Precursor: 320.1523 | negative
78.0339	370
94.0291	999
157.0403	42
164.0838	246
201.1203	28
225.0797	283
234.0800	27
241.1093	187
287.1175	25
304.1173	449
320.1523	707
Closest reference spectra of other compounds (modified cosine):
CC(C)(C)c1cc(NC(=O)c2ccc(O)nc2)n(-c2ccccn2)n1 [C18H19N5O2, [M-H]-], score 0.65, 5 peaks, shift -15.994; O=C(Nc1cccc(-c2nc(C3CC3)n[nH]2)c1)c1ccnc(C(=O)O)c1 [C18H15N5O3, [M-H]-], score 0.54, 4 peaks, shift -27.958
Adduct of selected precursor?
[M-H]-
Proposed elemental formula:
C18H19N5O
Predicted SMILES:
CC(C)(C)c1cc(NC(=O)c2cccnc2)n(-c2ccccn2)n1
MS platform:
Bruker timsTOF Pro 2
Collision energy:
40 eV
Collision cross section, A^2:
185.6
